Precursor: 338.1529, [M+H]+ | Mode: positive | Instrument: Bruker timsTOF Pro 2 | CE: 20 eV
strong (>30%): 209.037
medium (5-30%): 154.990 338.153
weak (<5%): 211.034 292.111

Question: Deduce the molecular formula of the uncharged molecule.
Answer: C18H24ClNO3
Question: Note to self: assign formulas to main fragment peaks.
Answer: 209.037 C11H10ClO2+, 154.990 C7H4ClO2+
Question: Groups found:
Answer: amide; benzene ring; piperidine; aryl chloride
Question: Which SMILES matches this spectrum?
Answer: CCOC1CCN(C(=O)c2ccc(OC3CCC3)cc2Cl)CC1
Question: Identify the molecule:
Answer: 1-(2-chloro-4-cyclobutoxybenzoyl)-4-ethoxypiperidine
